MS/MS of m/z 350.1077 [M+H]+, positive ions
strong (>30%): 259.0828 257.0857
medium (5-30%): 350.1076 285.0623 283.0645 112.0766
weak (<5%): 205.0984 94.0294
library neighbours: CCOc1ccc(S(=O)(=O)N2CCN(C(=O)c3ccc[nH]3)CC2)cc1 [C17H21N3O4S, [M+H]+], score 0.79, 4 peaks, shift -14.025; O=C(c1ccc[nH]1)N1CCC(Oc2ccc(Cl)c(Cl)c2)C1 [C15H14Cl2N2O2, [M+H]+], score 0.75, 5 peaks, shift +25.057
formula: C17H17ClFN3O2
smiles: [nH]1cccc1C(=O)N1CCC(C(=O)Nc2ccc(F)c(Cl)c2)CC1
instrument: Bruker timsTOF Pro 2
collision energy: 20 eV
ccs: 180.8
